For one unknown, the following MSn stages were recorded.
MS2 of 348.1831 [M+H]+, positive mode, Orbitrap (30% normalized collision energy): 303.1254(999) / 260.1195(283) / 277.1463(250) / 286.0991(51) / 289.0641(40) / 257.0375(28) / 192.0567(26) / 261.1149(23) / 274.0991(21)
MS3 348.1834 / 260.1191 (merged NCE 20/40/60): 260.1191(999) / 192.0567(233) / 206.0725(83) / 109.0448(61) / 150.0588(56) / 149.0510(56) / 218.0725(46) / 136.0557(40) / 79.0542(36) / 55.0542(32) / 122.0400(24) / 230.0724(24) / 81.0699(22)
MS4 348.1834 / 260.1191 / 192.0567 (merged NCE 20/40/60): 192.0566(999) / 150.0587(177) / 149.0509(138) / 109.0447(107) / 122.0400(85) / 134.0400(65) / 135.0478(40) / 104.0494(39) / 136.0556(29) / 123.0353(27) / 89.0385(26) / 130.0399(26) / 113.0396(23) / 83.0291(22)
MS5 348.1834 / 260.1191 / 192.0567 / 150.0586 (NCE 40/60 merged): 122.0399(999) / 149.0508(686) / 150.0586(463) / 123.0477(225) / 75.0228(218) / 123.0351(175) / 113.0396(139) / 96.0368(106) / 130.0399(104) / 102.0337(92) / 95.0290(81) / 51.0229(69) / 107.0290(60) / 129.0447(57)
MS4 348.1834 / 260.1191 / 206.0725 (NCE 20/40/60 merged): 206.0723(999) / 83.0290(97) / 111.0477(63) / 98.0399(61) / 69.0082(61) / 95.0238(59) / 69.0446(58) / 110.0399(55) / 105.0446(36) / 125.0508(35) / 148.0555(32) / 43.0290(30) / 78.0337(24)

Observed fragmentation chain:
C17H23FN5O2+, minus C3H8N2O gives C14H15FN3O+, minus C5H8 gives C9H7FN3O+, minus CNO gives C8H7FN2+
C17H23FN5O2+, minus C3H8N2O gives C14H15FN3O+, minus C4H6 gives C10H9FN3O+
formula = C17H22FN5O2
smiles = CCNC(=O)N1CCC(Cc2n[nH]c(=O)n2-c2ccccc2F)CC1
